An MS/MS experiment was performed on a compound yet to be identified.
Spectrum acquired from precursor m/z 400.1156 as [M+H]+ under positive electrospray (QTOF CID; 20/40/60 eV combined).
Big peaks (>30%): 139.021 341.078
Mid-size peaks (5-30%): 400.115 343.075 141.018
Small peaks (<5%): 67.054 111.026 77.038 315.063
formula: C20H21N3O2S2
smiles: CC(=O)NC(C)c1ccc(-c2csc(NC(=O)c3cc(C)c(C)s3)n2)cc1
